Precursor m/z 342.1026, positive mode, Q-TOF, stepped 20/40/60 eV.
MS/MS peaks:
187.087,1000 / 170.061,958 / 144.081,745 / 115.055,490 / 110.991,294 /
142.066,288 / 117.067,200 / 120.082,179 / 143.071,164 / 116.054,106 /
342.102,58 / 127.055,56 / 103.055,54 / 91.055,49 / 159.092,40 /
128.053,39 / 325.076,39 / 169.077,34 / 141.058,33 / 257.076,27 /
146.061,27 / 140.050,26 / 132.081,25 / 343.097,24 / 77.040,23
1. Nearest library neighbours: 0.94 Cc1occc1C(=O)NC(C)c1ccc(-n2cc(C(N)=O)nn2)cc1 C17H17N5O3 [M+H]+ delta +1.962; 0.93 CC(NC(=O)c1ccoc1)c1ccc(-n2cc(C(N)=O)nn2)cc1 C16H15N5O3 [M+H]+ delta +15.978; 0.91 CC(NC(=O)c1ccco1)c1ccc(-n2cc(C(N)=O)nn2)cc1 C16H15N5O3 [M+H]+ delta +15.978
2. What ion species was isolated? [M+H]+
3. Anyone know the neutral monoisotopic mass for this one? 341.0946
4. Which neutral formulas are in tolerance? C16H15N5O2S (+2.0 ppm), C8H11F4N9O2 (-5.5 ppm), C11H15F4N5OS (+5.8 ppm), C17H16N3O3P (+7.0 ppm), C13H25ClNO3PS (-8.2 ppm); 82 CHNOPSFCl formulas within 10 ppm
5. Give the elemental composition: C16H15N5O2S
6. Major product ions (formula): 120.082 C8H10N+; 110.991 C5H3OS+; 103.055 C8H7+
7. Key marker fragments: 91.055 = benzyl/tropylium, 77.040 = phenyl
8. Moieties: amide; benzene ring; thiophene
9. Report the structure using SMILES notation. CC(NC(=O)c1ccsc1)c1ccc(-n2cc(C(N)=O)nn2)cc1
